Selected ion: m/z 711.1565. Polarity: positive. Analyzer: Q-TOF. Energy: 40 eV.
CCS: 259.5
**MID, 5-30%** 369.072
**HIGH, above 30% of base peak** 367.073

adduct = [2M+Na]+
neutral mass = 344.0831
formula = C17H16N2O4S
precursor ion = C34H32N4NaO8S2+
